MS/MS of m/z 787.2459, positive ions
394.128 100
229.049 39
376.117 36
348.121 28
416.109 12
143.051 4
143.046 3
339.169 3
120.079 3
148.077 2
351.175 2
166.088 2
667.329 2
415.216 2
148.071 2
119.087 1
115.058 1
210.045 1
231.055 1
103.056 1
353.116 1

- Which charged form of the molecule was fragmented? [2M+H]+
- Theoretical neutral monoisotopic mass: 393.1188
- Elemental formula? C20H18F3NO4
- Report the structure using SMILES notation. O=C(O)C(CNC(=O)C1CC1c1ccccc1OC(F)(F)F)c1ccccc1
- Instrument: Bruker timsTOF Pro 2
- CE: 20/40/60 eV combined
- CCS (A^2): 255.9
